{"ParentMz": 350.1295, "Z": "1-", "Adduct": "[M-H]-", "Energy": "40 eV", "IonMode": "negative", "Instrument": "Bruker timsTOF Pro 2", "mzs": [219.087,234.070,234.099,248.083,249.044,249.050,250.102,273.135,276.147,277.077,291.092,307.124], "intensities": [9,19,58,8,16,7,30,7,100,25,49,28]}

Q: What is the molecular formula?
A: C15H21N5O3S
Q: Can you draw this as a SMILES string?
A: CCCn1c(=O)n(C)c(=O)c2c(SCC(N)=O)nc(C(C)C)nc21
